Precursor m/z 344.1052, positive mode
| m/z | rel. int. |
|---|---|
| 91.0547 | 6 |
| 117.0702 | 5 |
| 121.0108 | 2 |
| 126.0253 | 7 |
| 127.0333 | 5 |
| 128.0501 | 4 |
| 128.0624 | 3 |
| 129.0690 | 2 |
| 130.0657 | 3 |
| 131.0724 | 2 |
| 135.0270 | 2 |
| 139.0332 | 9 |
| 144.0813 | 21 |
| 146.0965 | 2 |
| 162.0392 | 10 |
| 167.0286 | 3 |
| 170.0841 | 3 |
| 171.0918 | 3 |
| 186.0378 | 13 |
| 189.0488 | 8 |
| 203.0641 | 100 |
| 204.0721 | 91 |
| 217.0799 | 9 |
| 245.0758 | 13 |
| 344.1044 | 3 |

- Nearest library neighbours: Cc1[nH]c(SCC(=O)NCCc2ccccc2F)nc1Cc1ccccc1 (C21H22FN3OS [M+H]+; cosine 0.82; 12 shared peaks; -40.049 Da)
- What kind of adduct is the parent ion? [M+H]+
- Molecular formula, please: C15H16F3N3OS
- Write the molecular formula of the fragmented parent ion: C15H17F3N3OS+
- Proposed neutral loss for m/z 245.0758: C2H4F3N
- Any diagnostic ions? 91.0547 = benzyl/tropylium
- IHD? 8
- List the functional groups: amide; thioether; benzene ring; imidazole; trifluoromethyl
- Structure, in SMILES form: Cc1[nH]c(SCC(=O)NCC(F)(F)F)nc1Cc1ccccc1
- Annotated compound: 2-[(4-benzyl-5-methyl-1H-imidazol-2-yl)sulfanyl]-N-(2,2,2-trifluoroethyl)acetamide
- Instrument: Bruker timsTOF Pro 2
- Energy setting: 40 eV
- Collision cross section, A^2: 177.8
